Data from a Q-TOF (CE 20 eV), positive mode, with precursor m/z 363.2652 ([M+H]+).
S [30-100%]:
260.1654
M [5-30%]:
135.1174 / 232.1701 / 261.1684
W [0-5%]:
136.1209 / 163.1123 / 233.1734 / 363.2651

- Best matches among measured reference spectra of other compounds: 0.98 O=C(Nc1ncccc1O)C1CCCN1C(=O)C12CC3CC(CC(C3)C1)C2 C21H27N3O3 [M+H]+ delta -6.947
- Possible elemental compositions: C21H34N2O3 (+2.7 ppm), C21H37ClF2 (+7.6 ppm), C19H33F3N2O (+9.5 ppm); 17 CHNOPSFCl formulas within 10 ppm
- Formula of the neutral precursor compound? C21H34N2O3
- What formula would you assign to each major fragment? 260.1654 C16H22NO2+; 232.1701 C15H22NO+; 163.1123 C11H15O+; 135.1174 C10H15+
- Canonical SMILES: CCC(COC)NC(=O)C1CCCN1C(=O)C12CC3CC(CC(C3)C1)C2
